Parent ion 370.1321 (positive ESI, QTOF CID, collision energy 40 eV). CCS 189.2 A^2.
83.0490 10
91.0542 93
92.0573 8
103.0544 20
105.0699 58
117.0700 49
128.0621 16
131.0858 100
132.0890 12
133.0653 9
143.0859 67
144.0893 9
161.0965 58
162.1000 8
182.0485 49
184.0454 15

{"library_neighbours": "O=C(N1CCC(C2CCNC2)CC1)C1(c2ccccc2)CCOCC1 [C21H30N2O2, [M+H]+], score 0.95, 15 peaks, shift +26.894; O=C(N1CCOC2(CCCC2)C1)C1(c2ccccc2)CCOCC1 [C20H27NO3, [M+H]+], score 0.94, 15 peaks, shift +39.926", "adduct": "[M+H]+", "formula": "C20H20ClN3O2", "smiles": "Cn1c(NC(=O)C2(c3ccccc3)CCOCC2)nc2cc(Cl)ccc21"}
